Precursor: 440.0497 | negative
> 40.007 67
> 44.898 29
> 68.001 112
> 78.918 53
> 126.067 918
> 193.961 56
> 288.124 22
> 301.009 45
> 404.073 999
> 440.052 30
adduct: [M+Cl]-
formula: C17H20BrN5O2
fragments: 404.073 C17H19BrN5O2-, 193.961 C8H5BrN-, 126.067 C5H8N3O-, 68.001 C2N2O-, 40.007 CN2-
diagnostic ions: 78.918 = bromide
smiles: CN(C)Cc1nc(C(C)(C)NC(=O)c2cc3ccc(Br)cc3[nH]2)no1
instrument: Orbitrap ID-X, MSn scans merged into one pseudo-MS2
collision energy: stepped or merged NCE 15/20/40/60
